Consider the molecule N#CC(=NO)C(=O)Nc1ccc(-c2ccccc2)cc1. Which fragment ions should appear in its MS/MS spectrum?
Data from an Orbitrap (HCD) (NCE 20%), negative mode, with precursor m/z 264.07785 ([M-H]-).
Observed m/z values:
168.08131 (100%) [C12H10N-]  41.99810 (67%) [CNO-]  264.07666 (31%) [C15H10N3O2-]  194.06026 (30%) [C13H8NO-]  69.00895 (4%) [C2HN2O-]
